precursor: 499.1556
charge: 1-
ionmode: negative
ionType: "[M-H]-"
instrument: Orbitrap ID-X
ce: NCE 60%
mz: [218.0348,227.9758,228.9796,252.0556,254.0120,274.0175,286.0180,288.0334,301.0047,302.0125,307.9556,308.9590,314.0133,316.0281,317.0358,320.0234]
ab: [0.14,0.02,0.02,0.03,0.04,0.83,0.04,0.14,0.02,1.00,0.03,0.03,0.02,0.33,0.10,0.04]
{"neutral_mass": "500.1627", "precursor_ion": "C25H25ClFN4O4-", "formula": "C25H26ClFN4O4", "rdbe": "14", "class": "Diazanaphthalenes / Benzodiazines", "groups": "methoxy, tertiary amine, aniline nitrogen, benzene ring, pyrrolidine, pyrimidine, aryl fluoride", "name": "Simotinib", "smiles": "COc1cc2ncnc(Nc3ccc(F)c(Cl)c3)c2cc1OCCN1CC2(CC2)C2(C1)OCCO2"}
